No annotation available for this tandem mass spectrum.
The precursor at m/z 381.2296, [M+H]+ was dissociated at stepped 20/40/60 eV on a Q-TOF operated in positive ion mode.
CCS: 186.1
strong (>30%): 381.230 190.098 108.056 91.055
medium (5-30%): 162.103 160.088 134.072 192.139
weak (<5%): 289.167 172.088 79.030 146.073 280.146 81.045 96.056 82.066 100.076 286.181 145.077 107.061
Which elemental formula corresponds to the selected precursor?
C22H29N4O2+
Interpreted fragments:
190.098 C10H12N3O+, 162.103 C9H12N3+, 160.088 C9H10N3+, 108.056 C5H6N3+, 91.055 C7H7+
Loss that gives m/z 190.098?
C12H17NO
Formula:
C22H28N4O2
Present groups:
amide; benzene ring; piperidine; pyrrolidine
Compound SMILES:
O(Cc1ccccc1)CC1CCN(C(=O)C2CCN(c3cnccn3)CC2)C1
